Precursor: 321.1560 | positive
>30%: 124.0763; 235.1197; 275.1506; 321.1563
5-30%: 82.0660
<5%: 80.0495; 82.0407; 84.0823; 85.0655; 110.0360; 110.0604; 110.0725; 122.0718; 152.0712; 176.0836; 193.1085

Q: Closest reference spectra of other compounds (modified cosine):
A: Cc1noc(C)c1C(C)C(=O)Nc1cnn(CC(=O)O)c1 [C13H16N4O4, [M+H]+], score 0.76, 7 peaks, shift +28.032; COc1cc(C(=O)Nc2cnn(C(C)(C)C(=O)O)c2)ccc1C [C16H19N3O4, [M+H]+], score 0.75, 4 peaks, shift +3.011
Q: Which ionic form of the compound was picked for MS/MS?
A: [M+H]+
Q: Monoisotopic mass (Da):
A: 320.1485
Q: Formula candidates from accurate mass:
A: C15H20N4O4 (+0.8 ppm), C16H16N8 (-3.3 ppm), C16H21FN4S (+5.1 ppm), C14H23F2N2O2P (+6.9 ppm), C13H17FN8O (-6.9 ppm); 32 CHNOPSFCl formulas within 10 ppm
Q: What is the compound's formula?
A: C15H20N4O4
Q: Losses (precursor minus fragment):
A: CH2O2 (formic acid (or H2O + CO)) to 275.1506
Q: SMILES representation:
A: Cc1noc(C)c1C(C)C(=O)Nc1cnn(C(C)(C)C(=O)O)c1
Q: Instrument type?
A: Bruker timsTOF Pro 2
Q: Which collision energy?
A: 20/40/60 eV combined
Q: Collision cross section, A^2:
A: 182.9
